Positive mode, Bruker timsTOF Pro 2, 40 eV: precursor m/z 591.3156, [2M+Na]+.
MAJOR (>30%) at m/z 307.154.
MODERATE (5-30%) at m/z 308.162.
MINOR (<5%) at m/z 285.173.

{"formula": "C16H20N4O", "fragments": "307.154 C16H20N4NaO+"}
